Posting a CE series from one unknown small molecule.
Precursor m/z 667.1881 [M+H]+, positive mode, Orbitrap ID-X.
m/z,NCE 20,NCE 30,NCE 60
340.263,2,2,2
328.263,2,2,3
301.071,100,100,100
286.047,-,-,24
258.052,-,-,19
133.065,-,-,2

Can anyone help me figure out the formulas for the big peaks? 301.071 C16H13O6+, 286.047 C15H10O6+, 258.052 C14H10O5+
Chemical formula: C30H34O17
Predicted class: Phenylpropanoids and polyketides > Flavonoids > Flavonoid glycosides
Name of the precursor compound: 7-[2-O-(6-O-Acetyl-beta-D-allopyranosyl)-beta-D-glucopyranosyloxy]-5,8-dihydroxy-4'-methoxyflavone
Q: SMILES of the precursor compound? COc1ccc(-c2cc(=O)c3c(O)cc(OC4OC(CO)C(O)C(O)C4OC4OC(COC(C)=O)C(O)C(O)C4O)c(O)c3o2)cc1
Which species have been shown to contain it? Stachys recta, Stachys palaestina, among others
